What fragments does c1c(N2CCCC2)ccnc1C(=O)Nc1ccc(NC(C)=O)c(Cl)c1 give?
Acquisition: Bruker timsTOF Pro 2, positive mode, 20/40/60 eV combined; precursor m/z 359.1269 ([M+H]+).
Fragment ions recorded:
strong (>30%): 147.0922 359.1279
medium (5-30%): 120.0812 130.0657 165.1028 167.0377 193.0980 341.1169
weak (<5%): 78.0348 80.0504 103.0548 105.0453 118.0657 119.0624 121.0774 132.0689 145.0766
Collision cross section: 179.8
